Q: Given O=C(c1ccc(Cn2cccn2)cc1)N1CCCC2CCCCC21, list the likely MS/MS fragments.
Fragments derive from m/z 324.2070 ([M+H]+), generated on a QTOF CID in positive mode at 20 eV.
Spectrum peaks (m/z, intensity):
91.0545 12 C7H7+
138.1283 24 C9H16N+
185.0712 5 C11H9N2O+
228.1756 36 C16H22N+
256.1704 100 C17H22NO+
324.2077 67 C20H26N3O+
Collision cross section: 184.7
